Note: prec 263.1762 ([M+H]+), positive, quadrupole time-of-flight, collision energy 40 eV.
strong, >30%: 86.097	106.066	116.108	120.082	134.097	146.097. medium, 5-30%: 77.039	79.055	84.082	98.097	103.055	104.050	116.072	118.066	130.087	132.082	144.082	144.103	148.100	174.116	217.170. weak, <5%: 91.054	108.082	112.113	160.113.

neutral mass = 262.1681
precursor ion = C15H23N2O2+
fragments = 146.097 C10H12N+; 134.097 C9H12N+; 132.082 C9H10N+; 120.082 C8H10N+; 116.108 C6H14NO+; 106.066 C7H8N+; 98.097 C6H12N+; 86.097 C5H12N+
formula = C15H22N2O2
rdbe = 6
groups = carboxylic acid; tertiary amine; aniline nitrogen; benzene ring
smiles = CCC(C(=O)O)N1CCCN(c2ccccc2)CC1
name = 2-(4-phenyl-1,4-diazepan-1-yl)butanoic acid
